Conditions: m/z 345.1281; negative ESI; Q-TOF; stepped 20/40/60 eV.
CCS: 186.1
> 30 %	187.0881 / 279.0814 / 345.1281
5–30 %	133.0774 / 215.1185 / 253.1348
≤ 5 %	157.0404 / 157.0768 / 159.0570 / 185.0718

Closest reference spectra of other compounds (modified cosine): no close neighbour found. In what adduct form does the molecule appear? [M-H]-. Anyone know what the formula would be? C18H22N2O3S. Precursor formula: C18H21N2O3S-. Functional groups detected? amide, aniline nitrogen, sulfonamide, benzene ring. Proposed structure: Cc1ccc(NC(=O)C2CC3C=CC2C3)cc1N1CCCS1(=O)=O.
